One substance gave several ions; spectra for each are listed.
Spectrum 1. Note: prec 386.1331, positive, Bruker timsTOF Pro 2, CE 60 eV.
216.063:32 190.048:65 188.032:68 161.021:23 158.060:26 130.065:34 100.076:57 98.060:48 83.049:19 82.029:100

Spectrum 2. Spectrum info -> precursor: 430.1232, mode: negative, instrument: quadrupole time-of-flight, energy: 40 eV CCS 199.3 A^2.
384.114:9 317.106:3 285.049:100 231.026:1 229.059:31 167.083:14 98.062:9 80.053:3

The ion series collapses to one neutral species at 385.1258 from 386.1331 as [M+H]+; 385.1250 from 430.1232 as [M+HCOO]-.
FORMULA	C17H18F3N3O4
FRAGMENTS	from the [M+HCOO]- precursor, 384.114 C17H17F3N3O4-, 285.049 C12H8F3N2O3-, 229.059 C10H8F3N2O-, 167.083 C8H11N2O2-, 98.062 C5H8NO-
SMILES	O=C1C(NC(=O)N2CC3CC2CO3)CCN1c1cccc(OC(F)(F)F)c1
